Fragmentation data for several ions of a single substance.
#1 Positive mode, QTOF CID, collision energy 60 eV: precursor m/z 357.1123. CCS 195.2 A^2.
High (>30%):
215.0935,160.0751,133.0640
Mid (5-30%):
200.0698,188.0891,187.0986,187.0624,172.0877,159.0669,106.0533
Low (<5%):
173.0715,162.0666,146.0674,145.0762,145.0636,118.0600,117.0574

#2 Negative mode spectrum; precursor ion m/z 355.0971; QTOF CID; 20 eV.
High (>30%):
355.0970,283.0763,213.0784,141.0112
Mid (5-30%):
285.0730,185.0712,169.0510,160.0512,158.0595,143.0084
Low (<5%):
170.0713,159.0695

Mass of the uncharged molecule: 356.1050 from 357.1123 as [M+H]+; 356.1044 from 355.0971 as [M-H]-.
Top-ranked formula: C18H17ClN4O2. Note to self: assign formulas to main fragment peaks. from the [M+H]+ precursor, 215.0935 C11H11N4O+; 187.0986 C10H11N4+; 160.0751 C10H10NO+; 159.0669 C8H7N4+; 133.0640 C9H9O+. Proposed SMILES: Cc1ccc(Cl)c(OC(C)C(=O)Nc2ccc(-c3nnc[nH]3)cc2)c1.
